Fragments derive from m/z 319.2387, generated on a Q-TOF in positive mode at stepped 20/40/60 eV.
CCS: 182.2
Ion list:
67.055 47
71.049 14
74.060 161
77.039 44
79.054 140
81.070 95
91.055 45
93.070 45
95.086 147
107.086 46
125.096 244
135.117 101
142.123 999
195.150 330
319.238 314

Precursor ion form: [M+H]+. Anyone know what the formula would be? C19H30N2O2. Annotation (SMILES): O=C(NC1CCOC2(CCC2)C1)NC1CC2CC1C1CCCC21.
